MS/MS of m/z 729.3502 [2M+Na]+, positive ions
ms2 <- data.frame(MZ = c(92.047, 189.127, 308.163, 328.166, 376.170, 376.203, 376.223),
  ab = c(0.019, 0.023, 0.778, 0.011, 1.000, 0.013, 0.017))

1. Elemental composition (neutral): C19H25F2NO3
2. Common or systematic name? (3S)-3-(difluoromethoxy)-1-[1-(4-methoxyphenyl)cyclohexanecarbonyl]pyrrolidine
3. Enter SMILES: COc1ccc(C2(C(=O)N3CCC(OC(F)F)C3)CCCCC2)cc1
4. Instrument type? Bruker timsTOF Pro 2
5. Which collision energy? 60 eV
6. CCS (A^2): 265.9
